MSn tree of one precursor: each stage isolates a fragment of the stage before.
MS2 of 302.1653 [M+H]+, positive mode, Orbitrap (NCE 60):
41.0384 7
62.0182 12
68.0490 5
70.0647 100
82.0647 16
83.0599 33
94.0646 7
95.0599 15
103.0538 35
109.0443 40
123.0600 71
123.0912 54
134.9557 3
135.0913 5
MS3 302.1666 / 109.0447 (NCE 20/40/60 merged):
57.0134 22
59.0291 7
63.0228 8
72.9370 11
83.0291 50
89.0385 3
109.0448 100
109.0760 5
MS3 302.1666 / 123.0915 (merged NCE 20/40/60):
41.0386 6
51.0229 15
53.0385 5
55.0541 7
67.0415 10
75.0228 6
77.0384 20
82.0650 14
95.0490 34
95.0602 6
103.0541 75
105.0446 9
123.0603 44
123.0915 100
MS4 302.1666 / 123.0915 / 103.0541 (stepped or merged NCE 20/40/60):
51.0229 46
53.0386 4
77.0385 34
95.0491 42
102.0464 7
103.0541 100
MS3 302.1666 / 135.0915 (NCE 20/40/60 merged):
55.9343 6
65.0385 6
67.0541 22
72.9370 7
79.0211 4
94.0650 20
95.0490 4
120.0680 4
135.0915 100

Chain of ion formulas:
C17H21FN3O+, minus C10H15N3O gives C7H6F+
C17H21FN3O+, minus C10H10FNO gives C7H11N2+
C17H21FN3O+, minus C9H10FNO gives C8H11N2+
- What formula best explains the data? C17H20FN3O
- Candidate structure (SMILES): N1(C(=O)CCc2ccccc2F)CC(Cn2ccnc2C)C1
- Name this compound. 3-(2-fluorophenyl)-1-{3-[(2-methyl-1H-imidazol-1-yl)methyl]azetidin-1-yl}propan-1-one
